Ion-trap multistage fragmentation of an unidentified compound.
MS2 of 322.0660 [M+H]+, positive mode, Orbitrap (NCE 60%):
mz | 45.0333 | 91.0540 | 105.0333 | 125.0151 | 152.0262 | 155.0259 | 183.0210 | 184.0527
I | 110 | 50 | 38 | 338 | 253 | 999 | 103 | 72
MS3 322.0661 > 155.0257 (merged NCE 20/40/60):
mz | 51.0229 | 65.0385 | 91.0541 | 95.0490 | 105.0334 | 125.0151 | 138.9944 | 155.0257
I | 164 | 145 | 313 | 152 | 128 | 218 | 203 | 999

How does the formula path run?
C16H17ClNO2S+ -(C8H9NOS)-> C8H8ClO+
Formula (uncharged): C16H16ClNO2S. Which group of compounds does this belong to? Organic acids and derivatives > Carboxylic acids and derivatives > Amino acids, peptides, and analogues. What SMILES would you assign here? COC(=O)C(c1ccccc1Cl)N1CCc2ccsc2C1.
